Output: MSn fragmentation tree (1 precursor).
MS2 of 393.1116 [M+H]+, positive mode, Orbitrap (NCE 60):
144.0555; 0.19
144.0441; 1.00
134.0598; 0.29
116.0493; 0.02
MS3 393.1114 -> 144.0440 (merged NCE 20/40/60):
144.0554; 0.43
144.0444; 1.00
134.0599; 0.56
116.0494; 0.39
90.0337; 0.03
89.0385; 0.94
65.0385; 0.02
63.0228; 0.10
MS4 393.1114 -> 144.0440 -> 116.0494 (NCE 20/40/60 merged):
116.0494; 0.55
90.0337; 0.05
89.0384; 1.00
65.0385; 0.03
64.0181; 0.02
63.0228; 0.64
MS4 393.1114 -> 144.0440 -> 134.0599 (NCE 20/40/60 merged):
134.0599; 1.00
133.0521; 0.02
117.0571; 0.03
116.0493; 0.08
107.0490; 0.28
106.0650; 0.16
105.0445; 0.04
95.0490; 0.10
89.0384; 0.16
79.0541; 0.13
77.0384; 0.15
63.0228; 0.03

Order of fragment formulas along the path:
C21H18ClN4O2+ -(C12H12ClN3O)-> C9H6NO+ -(CO)-> C8H6N+
FORMULA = C21H17ClN4O2
NAME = 4-{2-[3-(3-CHLOROPHENYL)-1,2,4-OXADIAZOL-5-YL]PYRROLIDINE-1-CARBONYL}-1H-INDOLE
SMILES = O=C(c1cccc2[nH]ccc12)N1CCCC1c1nc(-c2cccc(Cl)c2)no1
